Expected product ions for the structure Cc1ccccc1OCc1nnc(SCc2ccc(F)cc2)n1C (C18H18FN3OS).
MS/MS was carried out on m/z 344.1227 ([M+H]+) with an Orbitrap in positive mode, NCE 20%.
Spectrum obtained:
BIG PEAKS: 109.045 [C7H6F+] 344.123 [C18H19FN3OS+]
MID-SIZE PEAKS: 236.065 [C11H11FN3S+] 237.073
